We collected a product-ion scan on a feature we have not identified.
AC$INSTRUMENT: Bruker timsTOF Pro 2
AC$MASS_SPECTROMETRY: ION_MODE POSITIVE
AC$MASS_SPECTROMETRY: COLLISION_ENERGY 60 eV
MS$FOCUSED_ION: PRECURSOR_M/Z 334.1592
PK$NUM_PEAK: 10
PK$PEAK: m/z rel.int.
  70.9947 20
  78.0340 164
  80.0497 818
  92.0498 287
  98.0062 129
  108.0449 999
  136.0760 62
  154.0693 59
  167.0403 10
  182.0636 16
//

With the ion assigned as [M+H]+, the free molecule has mass 334.1592 - 1.0073 = 333.1519.
Elemental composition C17H23N3O2S (+2.5 ppm, RDBE 8), picked from 48 formulas within 10 ppm.
My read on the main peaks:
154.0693 C8H12NS+, loss of C9H12N2O2
136.0760 C8H10NO+, loss of C9H14N2OS
108.0449 C6H6NO+, loss of C11H18N2OS
98.0062 C4H4NS+, loss of C13H20N2O2
92.0498 C6H6N+, loss of C11H18N2O2S
80.0497 C5H6N+, loss of C12H18N2O2S
78.0340 C5H4N+, loss of C12H20N2O2S
Observed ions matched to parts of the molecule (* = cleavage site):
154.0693 *Cc1csc(C(C)(C)C)n1
136.0760 *Cc1cccnc1OCC
98.0062 *Cc1csc(*)n1
92.0498 *Cc1cccnc1*
Result: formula C17H23N3O2S, SMILES CCOc1ncccc1CNC(=O)Cc1csc(C(C)(C)C)n1
